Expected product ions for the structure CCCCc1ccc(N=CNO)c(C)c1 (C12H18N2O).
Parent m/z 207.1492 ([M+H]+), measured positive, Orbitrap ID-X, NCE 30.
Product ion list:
strong (>30%): 130.0650 [C9H8N+] 147.0915 [C9H11N2+] 173.1200 [C12H15N+] 175.1231 [C11H15N2+] 190.1465 [C12H18N2+] 207.1495 [C12H19N2O+]
medium (5-30%): 118.0651 [C8H8N+] 131.0727 [C9H9N+] 174.1278 [C12H16N+] 189.1387 [C12H17N2+]
weak (<5%): 120.0805 [C8H10N+] 133.0754 [C8H9N2+]
